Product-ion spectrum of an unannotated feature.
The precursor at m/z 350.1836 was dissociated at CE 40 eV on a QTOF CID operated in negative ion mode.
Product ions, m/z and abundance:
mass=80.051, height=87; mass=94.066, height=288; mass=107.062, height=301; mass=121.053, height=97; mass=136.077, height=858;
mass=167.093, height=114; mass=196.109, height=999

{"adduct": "[M+HCOO]-", "formula": "C15H23N5O2", "groups": "urea, pyrazole", "smiles": "Cc1n[nH]c(C)c1CNC(=O)NC(CC)c1c(C)noc1C"}
